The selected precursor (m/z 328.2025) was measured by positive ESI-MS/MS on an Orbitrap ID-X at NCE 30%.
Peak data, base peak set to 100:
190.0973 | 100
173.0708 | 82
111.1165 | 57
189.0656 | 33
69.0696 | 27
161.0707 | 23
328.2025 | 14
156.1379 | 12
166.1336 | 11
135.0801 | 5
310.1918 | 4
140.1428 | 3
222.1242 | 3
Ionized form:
[M+H]+
Provide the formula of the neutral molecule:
C19H25N3O2
Assigned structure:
CC1(C)CCC(C(=O)NCCc2nnc(-c3ccccc3)o2)CC1
